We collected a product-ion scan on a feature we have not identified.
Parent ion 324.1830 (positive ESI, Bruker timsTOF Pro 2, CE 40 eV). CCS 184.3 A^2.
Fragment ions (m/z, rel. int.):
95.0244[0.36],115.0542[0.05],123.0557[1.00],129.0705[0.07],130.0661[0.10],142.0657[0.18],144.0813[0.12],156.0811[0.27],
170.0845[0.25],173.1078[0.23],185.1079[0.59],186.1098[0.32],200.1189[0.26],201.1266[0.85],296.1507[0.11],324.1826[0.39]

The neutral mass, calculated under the [M+H]+ assumption, is 324.1830 - 1.0073 = 323.1757 Da.
The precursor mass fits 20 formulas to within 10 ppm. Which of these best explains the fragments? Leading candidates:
C15H22FN5O2 -0.1 ppm, 89%
C16H26N3O2P -1.7 ppm, 91%
C10H23ClFN9 +2.6 ppm, 77%
C18H21N5O +3.4 ppm, 91%
C15H25N5OS -7.0 ppm, 89%
Fragment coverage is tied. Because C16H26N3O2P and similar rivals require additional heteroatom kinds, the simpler C18H21N5O is chosen (+3.4 ppm; RDBE 11).
Explained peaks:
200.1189 C12H14N3+, loss of C6H8N2O
185.1079 C12H13N2+, loss of C6H9N3O
173.1078 C11H13N2+, loss of C7H9N3O
170.0845 C11H10N2+, loss of C7H12N3O
156.0811 C11H10N+, loss of C7H12N4O
144.0813 C10H10N+, loss of C8H12N4O
142.0657 C10H8N+, loss of C8H14N4O
123.0557 C6H7N2O+, loss of C12H15N3
95.0244 C4H3N2O+, loss of C14H19N3
All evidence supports C18H21N5O with the connectivity CCn1cc(C(=O)NCc2cc(N(C)C)nc3ccccc23)cn1.
